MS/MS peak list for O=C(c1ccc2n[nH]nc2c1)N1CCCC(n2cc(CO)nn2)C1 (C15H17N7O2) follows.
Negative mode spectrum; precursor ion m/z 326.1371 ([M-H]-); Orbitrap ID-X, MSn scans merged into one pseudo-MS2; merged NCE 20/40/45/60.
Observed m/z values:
++ [5-30%]	326.1371, 90.0349, 117.0334, 41.9984, 89.0271, 70.0297, 88.0193
+++ [>30%]	173.0469, 187.0625, 227.0939, 270.1360, 153.1033
